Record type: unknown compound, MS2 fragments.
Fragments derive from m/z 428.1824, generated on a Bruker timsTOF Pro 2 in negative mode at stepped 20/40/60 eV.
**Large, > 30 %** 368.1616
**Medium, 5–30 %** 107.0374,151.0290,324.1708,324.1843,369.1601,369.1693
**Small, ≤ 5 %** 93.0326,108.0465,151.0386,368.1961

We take [M+CH3COO]-, so the intact neutral weighs 428.1824 - 59.0139 = 369.1685 Da.
Elemental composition C20H23N3O4 (-0.8 ppm, RDBE 11), picked from 67 formulas within 10 ppm.
The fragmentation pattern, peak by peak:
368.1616 C20H22N3O4-, loss of acetic acid from the adduct (C2H4O2)
324.1708 C19H22N3O2-, loss of C3H4O4
107.0374 C6H5NO-, loss of C16H21N2O5
Substructures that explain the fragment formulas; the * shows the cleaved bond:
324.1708 *c1cc(NC(=O)C(c2ccccc2)N2CCN(C)CC2)ccc1O
107.0374 *Nc1ccc(O)c(*)c1
Confirmed: CN1CCN(C(C(=O)Nc2ccc(O)c(C(=O)O)c2)c2ccccc2)CC1 (C20H23N3O4).
Note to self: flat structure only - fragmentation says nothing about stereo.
